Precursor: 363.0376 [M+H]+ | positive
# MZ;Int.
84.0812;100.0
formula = C13H19BrN2O3S
smiles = COc1cc(C)c(Br)cc1S(=O)(=O)NC1CCCNC1
instrument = Bruker timsTOF Pro 2
collision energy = 40 eV
ccs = 176.9
